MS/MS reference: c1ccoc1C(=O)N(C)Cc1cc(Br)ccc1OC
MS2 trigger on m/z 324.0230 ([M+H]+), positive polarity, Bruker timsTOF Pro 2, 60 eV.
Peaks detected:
168.9650:39[C7H6Br+] 95.0133:8[C5H3O2+] 92.0619:6[C7H8+] 90.0466:100[C7H6+] 89.0389:59[C7H5+]
